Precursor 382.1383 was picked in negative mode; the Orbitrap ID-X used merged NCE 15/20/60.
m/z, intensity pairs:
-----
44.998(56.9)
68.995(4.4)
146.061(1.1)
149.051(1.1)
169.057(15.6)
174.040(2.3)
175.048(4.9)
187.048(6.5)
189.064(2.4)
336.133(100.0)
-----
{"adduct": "[M+HCOO]-", "neutral_mass": "337.1402", "formula": "C17H18F3N3O", "fragments": "336.133 C17H17F3N3O-; 187.048 C8H6F3N2-; 169.057 C8H7F2N2-", "name": "2-[5-cyclopropyl-3-(trifluoromethyl)-1H-pyrazol-1-yl]-N-(1-phenylethyl)acetamide", "smiles": "CC(NC(=O)Cn1nc(C(F)(F)F)cc1C1CC1)c1ccccc1"}
